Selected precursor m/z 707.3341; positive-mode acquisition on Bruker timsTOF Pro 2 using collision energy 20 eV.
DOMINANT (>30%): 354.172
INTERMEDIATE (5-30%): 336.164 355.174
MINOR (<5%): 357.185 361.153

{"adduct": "[2M+H]+", "formula": "C18H24FNO5"}
